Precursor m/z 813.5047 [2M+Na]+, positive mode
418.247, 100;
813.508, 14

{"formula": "C24H33N3O2", "fragments": "418.247 C24H33N3NaO2+", "instrument": "Bruker timsTOF Pro 2", "collision_energy": "20 eV", "ccs": "285.0"}
